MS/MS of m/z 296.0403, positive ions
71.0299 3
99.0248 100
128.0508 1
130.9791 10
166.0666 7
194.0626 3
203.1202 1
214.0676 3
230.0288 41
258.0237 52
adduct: [M+H]+
formula: C10H11F2NO5S
groups: carboxylic acid, sulfonamide, piperidine, furan
smiles: O=C(O)C1CN(S(=O)(=O)c2ccoc2)CCC1(F)F
name: 4,4-difluoro-1-(furan-3-sulfonyl)piperidine-3-carboxylic acid
instrument: Bruker timsTOF Pro 2
collision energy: 20 eV
ccs: 151.9
